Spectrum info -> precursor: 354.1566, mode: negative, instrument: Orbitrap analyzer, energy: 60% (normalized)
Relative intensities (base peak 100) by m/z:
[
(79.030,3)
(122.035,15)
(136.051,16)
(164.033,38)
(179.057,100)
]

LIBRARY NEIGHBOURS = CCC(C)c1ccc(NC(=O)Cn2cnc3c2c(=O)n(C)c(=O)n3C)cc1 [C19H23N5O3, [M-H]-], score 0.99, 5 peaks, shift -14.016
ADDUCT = [M-H]-
CANDIDATE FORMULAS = C18H21N5O3 (-1.6 ppm), C13H21F4N5O2 (+2.1 ppm), C15H30FNO3S2 (-3.5 ppm), C11H26FN7OS2 (+4.1 ppm), C12H27Cl2N7O (-4.3 ppm); 25 CHNOPSFCl formulas within 5 ppm
FORMULA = C18H21N5O3
CLASS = Purines and purine derivatives
SMILES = CC(C)c1ccc(NC(=O)Cn2cnc3c2c(=O)n(C)c(=O)n3C)cc1
